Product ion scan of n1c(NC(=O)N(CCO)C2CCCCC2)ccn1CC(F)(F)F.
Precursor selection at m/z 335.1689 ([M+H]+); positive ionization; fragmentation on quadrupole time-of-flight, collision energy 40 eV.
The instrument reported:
83.0859(0.12); 88.0394(0.07); 96.0562(0.03); 122.0350(0.06); 144.1390(0.12); 146.0527(0.09); 166.0593(1.00); 172.0321(0.09); 192.0384(0.75); 210.0491(0.02); 235.0808(0.11); 248.1367(0.02); 253.0905(0.03)
